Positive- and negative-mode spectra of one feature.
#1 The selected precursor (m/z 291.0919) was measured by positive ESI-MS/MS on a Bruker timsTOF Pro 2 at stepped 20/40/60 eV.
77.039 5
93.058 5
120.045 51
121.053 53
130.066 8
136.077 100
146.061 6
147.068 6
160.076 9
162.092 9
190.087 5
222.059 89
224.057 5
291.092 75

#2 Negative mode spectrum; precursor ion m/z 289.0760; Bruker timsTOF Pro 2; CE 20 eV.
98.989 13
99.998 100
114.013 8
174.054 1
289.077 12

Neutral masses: 290.0846 from 291.0919 as [M+H]+, 290.0833 from 289.0760 as [M-H]-.
1. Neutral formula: C13H14N4O2S
2. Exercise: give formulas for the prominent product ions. from the [M+H]+ precursor, 222.059 C11H12NO2S+; 162.092 C10H12NO+; 160.076 C10H10NO+; 136.077 C8H10NO+; 120.045 C7H6NO+
3. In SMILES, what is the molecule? COc1ccccc1N1CCC(Sc2nnc[nH]2)C1=O
